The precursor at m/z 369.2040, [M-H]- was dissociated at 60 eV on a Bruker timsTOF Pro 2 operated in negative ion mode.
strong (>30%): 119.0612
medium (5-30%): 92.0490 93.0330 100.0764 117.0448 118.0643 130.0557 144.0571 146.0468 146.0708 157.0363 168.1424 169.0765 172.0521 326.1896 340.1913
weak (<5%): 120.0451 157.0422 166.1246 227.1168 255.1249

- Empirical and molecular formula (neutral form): C19H26N6O2
- Give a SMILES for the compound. CC(C)(C)C(=O)N1CCC(C(=O)Nc2ccc(Cc3nnn[nH]3)cc2)CC1
